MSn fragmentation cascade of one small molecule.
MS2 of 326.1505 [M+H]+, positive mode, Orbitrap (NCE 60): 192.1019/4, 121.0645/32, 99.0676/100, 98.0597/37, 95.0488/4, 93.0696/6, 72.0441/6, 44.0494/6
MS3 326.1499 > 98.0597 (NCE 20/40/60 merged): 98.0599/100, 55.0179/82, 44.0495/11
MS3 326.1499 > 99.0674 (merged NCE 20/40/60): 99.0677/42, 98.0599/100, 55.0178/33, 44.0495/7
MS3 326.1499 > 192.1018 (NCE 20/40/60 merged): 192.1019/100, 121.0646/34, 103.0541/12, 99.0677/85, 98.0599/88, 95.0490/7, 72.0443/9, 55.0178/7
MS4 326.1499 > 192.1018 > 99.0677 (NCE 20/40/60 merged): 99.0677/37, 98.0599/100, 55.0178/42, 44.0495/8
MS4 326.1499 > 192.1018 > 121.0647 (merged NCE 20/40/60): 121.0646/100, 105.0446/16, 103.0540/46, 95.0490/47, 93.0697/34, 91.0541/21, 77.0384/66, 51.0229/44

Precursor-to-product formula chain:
C18H20N3O3+ -(C13H12N2O2)-> C5H8NO+
C18H20N3O3+ -(C13H11N2O2)-> C5H9NO+
C18H20N3O3+ -(C7H6N2O)-> C11H14NO2+ -(C6H5O)-> C5H9NO+
C18H20N3O3+ -(C7H6N2O)-> C11H14NO2+ -(C3H5NO)-> C8H9O+
What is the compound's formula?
C18H19N3O3
Output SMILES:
CC(Oc1ccccc1)C(=O)NCCn1cc(-c2ccoc2)cn1
